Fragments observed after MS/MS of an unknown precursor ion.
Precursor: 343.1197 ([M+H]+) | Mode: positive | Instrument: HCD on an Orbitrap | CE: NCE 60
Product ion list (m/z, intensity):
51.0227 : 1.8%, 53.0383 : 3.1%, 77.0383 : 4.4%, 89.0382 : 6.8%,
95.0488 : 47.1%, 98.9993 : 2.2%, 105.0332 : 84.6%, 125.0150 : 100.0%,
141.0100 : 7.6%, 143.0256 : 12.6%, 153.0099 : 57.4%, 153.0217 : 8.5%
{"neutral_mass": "342.1135", "precursor_ion": "C19H20ClN2O2+", "fragments": "153.0099 C8H6ClO+, 125.0150 C7H6Cl+, 105.0332 C7H5O+", "diagnostic_ions": "125.0150 = chlorobenzyl; 105.0332 = benzoyl; 77.0383 = phenyl", "formula": "C19H19ClN2O2", "rdbe": "11", "groups": "amide, benzene ring, piperazine, aryl chloride", "smiles": "c1c(Cl)ccc(C)c1C(=O)N1CCN(C(=O)c2ccccc2)CC1"}
